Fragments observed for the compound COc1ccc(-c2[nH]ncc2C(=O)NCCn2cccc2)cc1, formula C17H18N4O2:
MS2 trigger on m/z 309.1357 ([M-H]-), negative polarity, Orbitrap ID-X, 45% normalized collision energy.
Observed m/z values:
  158.0477; 100
  294.1112; 57
  173.0711; 29
  214.0612; 22
  228.0769; 20
  293.1034; 18
  130.0416; 14
  66.0343; 5
  143.0242; 4
  227.0691; 4
  309.1349; 4
  118.0292; 4
  212.0819; 3
  185.0346; 3
  242.0925; 2
